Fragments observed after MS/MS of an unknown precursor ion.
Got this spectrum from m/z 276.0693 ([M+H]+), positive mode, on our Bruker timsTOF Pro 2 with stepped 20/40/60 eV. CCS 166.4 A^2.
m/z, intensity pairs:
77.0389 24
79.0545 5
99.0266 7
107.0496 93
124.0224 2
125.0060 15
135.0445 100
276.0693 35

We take [M+H]+, so the intact neutral weighs 276.0693 - 1.0073 = 275.0620 Da.
Elemental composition C14H13NO3S (+1.5 ppm, RDBE 9), picked from 33 formulas within 10 ppm.
Main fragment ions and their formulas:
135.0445 C8H7O2+, loss of C6H7NOS
125.0060 C6H5OS+, loss of C8H9NO2
107.0496 C7H7O+, loss of C7H7NO2S
99.0266 C5H7S+, loss of C9H7NO3
77.0389 C6H5+, loss of C8H9NO3S; phenyl
Rough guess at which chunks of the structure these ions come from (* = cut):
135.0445 *Cc1ccc(C(=O)O)cc1
125.0060 *C(=O)c1cscc1C
107.0496 *C(=O)c1ccc(*)cc1
99.0266 *c1cscc1C
This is 4-{[(4-methylthiophen-3-yl)formamido]methyl}benzoic acid (C14H13NO3S): Cc1cscc1C(=O)NCc1ccc(C(=O)O)cc1
